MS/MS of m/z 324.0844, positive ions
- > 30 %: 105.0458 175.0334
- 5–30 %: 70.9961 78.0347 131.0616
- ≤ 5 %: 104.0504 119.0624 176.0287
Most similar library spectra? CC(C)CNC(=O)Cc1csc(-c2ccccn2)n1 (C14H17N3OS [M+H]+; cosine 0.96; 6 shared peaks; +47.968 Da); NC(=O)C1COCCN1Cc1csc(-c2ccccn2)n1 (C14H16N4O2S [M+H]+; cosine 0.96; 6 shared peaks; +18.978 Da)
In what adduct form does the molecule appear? [M+H]+
Which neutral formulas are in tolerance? C11H18FN3O3S2 (-0.7 ppm), C11H10FN7O4 (-2.2 ppm), C14H17N3O2S2 (+2.8 ppm), C10H14F5NO5 (-6.5 ppm), C14H11F6NO (+8.2 ppm); 73 CHNOPSFCl formulas within 10 ppm
Which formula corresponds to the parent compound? C14H17N3O2S2
Groups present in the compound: sulfone; secondary amine; pyridine; thiazole
Best-matching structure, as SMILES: C1CC(CNCc2csc(-c3ccccn3)n2)S(=O)(=O)C1
Instrument: Bruker timsTOF Pro 2
CE: 60 eV
Collision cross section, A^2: 166.6
